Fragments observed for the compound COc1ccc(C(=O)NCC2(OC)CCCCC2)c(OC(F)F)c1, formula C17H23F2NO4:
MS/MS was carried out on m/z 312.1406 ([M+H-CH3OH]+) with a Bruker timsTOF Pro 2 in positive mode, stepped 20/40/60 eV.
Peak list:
DOMINANT [above 30% of base peak]	312.142, 201.037, 153.036, 151.040
INTERMEDIATE [5-30%]	292.135, 198.057, 110.017, 95.086, 95.029, 77.039, 67.054
MINOR [below 5%]	93.070
CCS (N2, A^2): 169.5
